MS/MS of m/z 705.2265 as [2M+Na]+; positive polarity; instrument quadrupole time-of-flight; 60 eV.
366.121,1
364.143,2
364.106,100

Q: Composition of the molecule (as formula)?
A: C18H16FN3O3
Q: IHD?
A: 12
